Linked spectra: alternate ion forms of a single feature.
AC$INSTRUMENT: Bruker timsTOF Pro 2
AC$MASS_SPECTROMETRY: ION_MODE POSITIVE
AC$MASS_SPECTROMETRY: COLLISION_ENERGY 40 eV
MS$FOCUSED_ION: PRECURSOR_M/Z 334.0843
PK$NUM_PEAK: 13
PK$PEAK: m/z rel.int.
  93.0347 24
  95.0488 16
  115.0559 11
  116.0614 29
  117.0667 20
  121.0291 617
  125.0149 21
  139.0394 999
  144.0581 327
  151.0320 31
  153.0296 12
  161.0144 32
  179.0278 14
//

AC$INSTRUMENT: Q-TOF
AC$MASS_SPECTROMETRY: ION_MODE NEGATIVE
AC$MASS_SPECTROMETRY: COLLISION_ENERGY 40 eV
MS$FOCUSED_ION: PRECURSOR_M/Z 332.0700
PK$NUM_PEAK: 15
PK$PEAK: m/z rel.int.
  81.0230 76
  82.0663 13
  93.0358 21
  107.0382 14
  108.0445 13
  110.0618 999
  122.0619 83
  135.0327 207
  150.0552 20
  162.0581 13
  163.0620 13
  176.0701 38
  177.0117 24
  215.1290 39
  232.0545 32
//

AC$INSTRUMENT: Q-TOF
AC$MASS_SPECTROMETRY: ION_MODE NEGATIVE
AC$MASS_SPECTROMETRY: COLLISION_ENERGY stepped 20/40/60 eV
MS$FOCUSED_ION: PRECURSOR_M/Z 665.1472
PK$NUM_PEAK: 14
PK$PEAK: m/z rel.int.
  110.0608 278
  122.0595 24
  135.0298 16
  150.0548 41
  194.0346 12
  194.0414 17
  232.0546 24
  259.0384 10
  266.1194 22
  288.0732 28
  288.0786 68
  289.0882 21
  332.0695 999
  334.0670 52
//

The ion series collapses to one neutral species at 333.0770 from 334.0843 as [M+H]+; 333.0773 from 332.0700 as [M-H]-; 333.0772 from 665.1472 as [2M-H]-.
1. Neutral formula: C17H16ClNO4
2. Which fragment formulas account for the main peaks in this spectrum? from the [2M-H]- precursor, 332.0695 C17H15ClNO4-; 150.0548 C8H8NO2-; 110.0608 C6H8NO-
3. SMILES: Cc1oc(CNC(=O)C2CC2c2cccc(Cl)c2)cc1C(=O)O
